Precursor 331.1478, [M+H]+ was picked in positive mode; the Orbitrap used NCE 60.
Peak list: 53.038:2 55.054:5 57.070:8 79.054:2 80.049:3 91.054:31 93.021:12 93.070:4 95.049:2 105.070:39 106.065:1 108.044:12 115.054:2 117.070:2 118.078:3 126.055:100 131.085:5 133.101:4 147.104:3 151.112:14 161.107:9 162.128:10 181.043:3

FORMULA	C18H22N2O2S
SMILES	COc1cccc(N(C)C(=S)Oc2cccc(C(C)(C)C)c2)n1
NAME	Pyributicarb
